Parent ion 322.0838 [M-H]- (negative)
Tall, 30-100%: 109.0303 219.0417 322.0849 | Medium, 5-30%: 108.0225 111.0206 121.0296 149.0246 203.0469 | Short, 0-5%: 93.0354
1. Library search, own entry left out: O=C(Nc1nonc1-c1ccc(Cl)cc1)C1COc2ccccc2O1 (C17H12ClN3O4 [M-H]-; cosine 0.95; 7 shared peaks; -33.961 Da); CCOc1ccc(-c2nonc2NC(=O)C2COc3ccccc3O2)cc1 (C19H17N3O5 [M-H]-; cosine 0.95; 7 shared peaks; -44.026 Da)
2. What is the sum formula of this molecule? C17H13N3O4
3. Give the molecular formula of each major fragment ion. 203.0469 C10H7N2O3-, 149.0246 C8H5O3-, 121.0296 C7H5O2-, 109.0303 C6H5O2-
4. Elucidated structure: O=C(Nc1nonc1-c1ccccc1)C1COc2ccccc2O1
5. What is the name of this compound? N-(4-phenyl-1,2,5-oxadiazol-3-yl)-2,3-dihydro-1,4-benzodioxine-2-carboxamide
6. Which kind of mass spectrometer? Bruker timsTOF Pro 2
7. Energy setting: 20 eV
8. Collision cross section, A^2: 173.9
